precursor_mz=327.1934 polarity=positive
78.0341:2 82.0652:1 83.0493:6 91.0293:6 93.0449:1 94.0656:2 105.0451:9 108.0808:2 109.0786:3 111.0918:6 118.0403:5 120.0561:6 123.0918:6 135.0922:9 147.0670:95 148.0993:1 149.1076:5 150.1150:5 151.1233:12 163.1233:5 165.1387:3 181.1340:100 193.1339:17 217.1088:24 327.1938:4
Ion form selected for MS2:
[M+H]+
Which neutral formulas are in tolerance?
C17H22N6O (+1.9 ppm), C13H27FN2O6 (+2.5 ppm), C13H30N2O5S (-4.4 ppm); 33 CHNOPSFCl formulas within 10 ppm
Q: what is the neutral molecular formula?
C17H22N6O
Parent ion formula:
C17H23N6O+
Formula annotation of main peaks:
217.1088 C11H13N4O+; 193.1339 C11H17N2O+; 181.1340 C10H17N2O+; 151.1233 C9H15N2+; 147.0670 C7H7N4+; 135.0922 C8H11N2+; 105.0451 C6H5N2+; 83.0493 C5H7O+
2D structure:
n1c(C)c(C2OCCC2CNc2nc(C)cc(C#N)n2)c(C)n1C
MS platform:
Bruker timsTOF Pro 2
CE:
stepped 20/40/60 eV
CCS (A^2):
173.7
